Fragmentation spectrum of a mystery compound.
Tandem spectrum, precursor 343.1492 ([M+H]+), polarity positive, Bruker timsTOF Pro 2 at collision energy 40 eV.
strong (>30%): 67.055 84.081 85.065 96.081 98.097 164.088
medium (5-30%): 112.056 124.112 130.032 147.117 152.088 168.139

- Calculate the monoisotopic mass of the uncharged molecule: 342.1413
- Fragment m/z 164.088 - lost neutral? C6H13NO3S
- Neutral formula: C16H23FN2O3S
- Functional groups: aniline nitrogen; sulfonamide; benzene ring; piperidine; aryl fluoride
- Structure, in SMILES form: O=S(=O)(C1CCOCC1)N1CCC(Nc2ccccc2F)CC1
